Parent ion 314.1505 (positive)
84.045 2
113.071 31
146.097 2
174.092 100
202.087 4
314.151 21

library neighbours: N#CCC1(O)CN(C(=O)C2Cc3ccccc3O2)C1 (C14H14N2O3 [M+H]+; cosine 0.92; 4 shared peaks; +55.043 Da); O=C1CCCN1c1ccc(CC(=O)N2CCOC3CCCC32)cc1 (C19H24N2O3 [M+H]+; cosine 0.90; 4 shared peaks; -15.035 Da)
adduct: [M+H]+
formula: C17H19N3O3
fragments: 202.087 C12H12NO2+, 174.092 C11H12NO+, 113.071 C5H9N2O+
groups: amide, benzene ring, indole
smiles: c1(CCNC(=O)Cc2c[nH]c3cccc(OCC)c23)ccon1
instrument: Bruker timsTOF Pro 2
collision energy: 20 eV
ccs: 172.7
